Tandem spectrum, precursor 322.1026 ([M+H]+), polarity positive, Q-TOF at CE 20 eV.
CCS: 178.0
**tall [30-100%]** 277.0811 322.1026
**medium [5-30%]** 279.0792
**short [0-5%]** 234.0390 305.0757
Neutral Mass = 321.0947
Formula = C15H16FN3O2S
Fragments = 305.0757 C15H14FN2O2S+; 277.0811 C14H14FN2OS+; 234.0390 C12H9FNOS+
Groups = amide, benzene ring, thiazole, aryl fluoride
Smiles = Cc1nc(Cc2ccc(F)cc2)sc1C(=O)NC(C)C(N)=O
